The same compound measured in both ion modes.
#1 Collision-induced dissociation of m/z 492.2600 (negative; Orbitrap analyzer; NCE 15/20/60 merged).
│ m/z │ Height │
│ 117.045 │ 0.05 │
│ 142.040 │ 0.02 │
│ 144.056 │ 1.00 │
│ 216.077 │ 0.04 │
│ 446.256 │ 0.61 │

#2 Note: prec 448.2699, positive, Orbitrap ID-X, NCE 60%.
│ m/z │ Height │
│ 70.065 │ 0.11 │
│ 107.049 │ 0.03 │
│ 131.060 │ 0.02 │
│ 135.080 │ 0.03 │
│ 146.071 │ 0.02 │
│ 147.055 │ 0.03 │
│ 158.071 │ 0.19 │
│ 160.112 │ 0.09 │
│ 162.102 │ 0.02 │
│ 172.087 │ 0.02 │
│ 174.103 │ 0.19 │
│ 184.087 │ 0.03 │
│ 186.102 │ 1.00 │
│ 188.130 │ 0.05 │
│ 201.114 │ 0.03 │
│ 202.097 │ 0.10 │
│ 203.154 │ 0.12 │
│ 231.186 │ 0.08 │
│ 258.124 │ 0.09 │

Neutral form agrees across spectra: 447.2618 from 492.2600 as [M+HCOO]-, 447.2626 from 448.2699 as [M+H]+.
formula: C26H33N5O2
fragments: from the [M+H]+ precursor, 203.154 C13H19N2+; 186.102 C11H12N3+; 174.103 C10H12N3+; 158.071 C9H8N3+; 70.065 C4H8N+
smiles: CCOC(=O)c1nc(NCCCN2CCN(c3cc(C)ccc3C)CC2)c2ccccc2n1
